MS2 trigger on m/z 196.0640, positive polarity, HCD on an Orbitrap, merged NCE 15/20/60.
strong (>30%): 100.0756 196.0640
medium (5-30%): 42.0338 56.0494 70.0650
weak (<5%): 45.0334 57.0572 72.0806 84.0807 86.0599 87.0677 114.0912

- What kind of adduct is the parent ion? [M+H]+
- Which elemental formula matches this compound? C6H13NO4S
- Candidate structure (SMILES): C(CS(=O)(=O)O)N1CCOCC1
- Chemical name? MES
